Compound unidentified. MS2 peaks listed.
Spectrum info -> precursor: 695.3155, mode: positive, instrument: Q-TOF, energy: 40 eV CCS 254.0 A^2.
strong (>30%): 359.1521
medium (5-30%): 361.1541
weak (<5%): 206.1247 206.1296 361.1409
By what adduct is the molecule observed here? [2M+Na]+
What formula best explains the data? C16H24N4O2S
Structure, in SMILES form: C(C1CCN(C(=O)NC(C)c2ccsc2)CC1)N1CCNC1=O
